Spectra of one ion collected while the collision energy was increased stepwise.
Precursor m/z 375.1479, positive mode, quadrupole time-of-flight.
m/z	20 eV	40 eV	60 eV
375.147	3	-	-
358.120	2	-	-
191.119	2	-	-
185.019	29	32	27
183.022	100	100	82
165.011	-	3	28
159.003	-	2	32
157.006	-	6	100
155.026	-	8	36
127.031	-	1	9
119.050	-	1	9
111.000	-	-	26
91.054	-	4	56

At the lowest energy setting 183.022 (C9H8ClO2+) is the base peak; at the highest, 157.006 (C7H6ClO2+) is.
{"adduct": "[M+H]+", "fragments": "183.022 C9H8ClO2+; 165.011 C9H6ClO+; 157.006 C7H6ClO2+; 155.026 C8H8ClO+; 111.000 C6H4Cl+; 91.054 C7H7+", "formula": "C20H23ClN2O3", "name": "N-[3-({[(8-chloro-2,3-dihydro-1,4-benzodioxin-6-yl)methyl]amino}methyl)phenyl]butanamide", "smiles": "CCCC(=O)Nc1cccc(CNCc2cc(Cl)c3c(c2)OCCO3)c1"}
